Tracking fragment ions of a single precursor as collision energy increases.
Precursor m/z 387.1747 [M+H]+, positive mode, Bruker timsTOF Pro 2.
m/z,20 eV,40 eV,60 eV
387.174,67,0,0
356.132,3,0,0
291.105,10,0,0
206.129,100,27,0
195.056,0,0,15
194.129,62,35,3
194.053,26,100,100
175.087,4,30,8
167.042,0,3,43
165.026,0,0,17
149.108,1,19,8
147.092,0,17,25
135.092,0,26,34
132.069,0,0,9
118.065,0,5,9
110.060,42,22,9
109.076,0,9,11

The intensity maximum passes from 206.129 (C11H16N3O+) at low energy to 194.053 (C9H6F2N3+) at high energy.
{"fragments": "206.129 C11H16N3O+, 194.129 C10H16N3O+, 194.053 C9H6F2N3+, 175.087 C10H11N2O+, 167.042 C8H5F2N2+, 165.026 C8H3F2N2+, 149.108 C9H13N2+, 147.092 C9H11N2+", "formula": "C19H20F2N6O", "smiles": "Cc1c(C2C(CNc3ncnc4cc(F)c(F)cc34)CC(=O)N2C)cnn1C"}
